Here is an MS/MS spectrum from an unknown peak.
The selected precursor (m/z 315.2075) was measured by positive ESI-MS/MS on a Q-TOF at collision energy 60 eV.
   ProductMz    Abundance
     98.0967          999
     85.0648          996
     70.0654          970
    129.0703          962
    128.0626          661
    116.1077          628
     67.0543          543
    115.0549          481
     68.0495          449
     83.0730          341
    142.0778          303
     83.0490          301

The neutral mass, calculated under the [M+H]+ assumption, is 315.2075 - 1.0073 = 314.2002 Da.
A 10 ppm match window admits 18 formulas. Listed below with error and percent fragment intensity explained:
C16H27FN2O3 -1.1 ppm, 68%
C19H26N2O2 +2.5 ppm, 100%
C12H23FN8O +7.4 ppm, 81%
C14H24F2N6 -9.0 ppm, 85%
Evidence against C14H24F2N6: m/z 116.1077 is matched only by C6H14NO+ from C19H26N2O2.
The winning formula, C19H26N2O2, shows a +2.5 ppm deviation and RDBE 8.
Fragments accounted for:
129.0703 C10H9+, loss of C9H18N2O2
128.0626 C10H8+, loss of C9H19N2O2
116.1077 C6H14NO+, loss of C13H13NO
98.0967 C6H12N+, loss of C13H15NO2
85.0648 C5H9O+, loss of C14H18N2O
70.0654 C4H8N+, loss of C15H19NO2
67.0543 C5H7+, loss of C14H20N2O2
Parts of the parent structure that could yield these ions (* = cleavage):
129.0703 *CC1(*)CCc2ccccc21
128.0626 *CC1(*)CCc2ccccc21
116.1077 *N(C)CC1CCCO1
85.0648 *CC1CCCO1
What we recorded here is 3-({2',3'-dihydrospiro[cyclopropane-1,1'-inden]-3-yl}methyl)-1-methyl-1-[(oxolan-2-yl)methyl]urea, with formula C19H26N2O2 and SMILES CN(CC1CCCO1)C(=O)NCC1CC12CCc1ccccc12.
Stereochemistry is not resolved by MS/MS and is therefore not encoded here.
